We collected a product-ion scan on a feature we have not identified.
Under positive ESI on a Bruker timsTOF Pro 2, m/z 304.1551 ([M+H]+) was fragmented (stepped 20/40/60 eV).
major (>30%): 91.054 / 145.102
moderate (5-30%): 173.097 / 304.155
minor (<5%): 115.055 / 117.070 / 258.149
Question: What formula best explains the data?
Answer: C17H21NO4
Question: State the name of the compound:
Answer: 4-(1-benzylcyclobutanecarbonyl)morpholine-2-carboxylic acid
Question: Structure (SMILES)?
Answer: C(c1ccccc1)C1(C(=O)N2CCOC(C(=O)O)C2)CCC1
